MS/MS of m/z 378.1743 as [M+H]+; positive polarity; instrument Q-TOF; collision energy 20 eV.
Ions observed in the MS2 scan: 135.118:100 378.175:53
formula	C20H27NO4S
smiles	CC(Oc1ccc(S(C)(=O)=O)cc1)C(=O)NC12CC3CC(CC(C3)C1)C2
